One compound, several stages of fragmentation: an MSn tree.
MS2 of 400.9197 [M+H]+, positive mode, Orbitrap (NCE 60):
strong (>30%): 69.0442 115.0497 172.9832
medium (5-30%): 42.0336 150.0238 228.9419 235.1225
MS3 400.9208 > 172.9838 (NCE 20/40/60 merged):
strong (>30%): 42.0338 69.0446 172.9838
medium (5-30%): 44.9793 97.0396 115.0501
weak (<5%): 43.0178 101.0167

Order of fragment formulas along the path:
C12H10BrN4OS3+ -(C7H5BrN2S)-> C5H5N2OS2+
{"formula": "C12H9BrN4OS3", "smiles": "S(CC(=O)Nc1nc2ccc(Br)cc2s1)c1nnc(C)s1"}
